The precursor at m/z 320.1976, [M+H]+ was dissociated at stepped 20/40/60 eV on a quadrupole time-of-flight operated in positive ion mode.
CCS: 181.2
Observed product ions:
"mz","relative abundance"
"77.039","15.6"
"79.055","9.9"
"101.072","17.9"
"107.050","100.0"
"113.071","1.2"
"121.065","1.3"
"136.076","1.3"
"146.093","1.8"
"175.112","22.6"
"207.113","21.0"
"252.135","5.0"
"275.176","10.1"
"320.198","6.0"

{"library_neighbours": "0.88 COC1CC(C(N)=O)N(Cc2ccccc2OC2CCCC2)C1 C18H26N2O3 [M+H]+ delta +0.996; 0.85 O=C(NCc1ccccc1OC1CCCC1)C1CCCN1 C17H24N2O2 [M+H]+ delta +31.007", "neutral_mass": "319.1896", "candidate_formulas": "C17H25N3O3 (+2.3 ppm), C17H25F4N (-6.2 ppm), C14H29N3O3S (-8.3 ppm); 17 CHNOPSFCl formulas within 10 ppm", "formula": "C17H25N3O3", "fragments": "275.176 C16H23N2O2+; 252.135 C12H18N3O3+; 207.113 C11H15N2O2+; 175.112 C12H15O+; 107.050 C7H7O+; 101.072 C4H9N2O+; 79.055 C6H7+; 77.039 C6H5+", "smiles": "CN(CC(N)=O)CC(=O)NCc1ccccc1OC1CCCC1"}
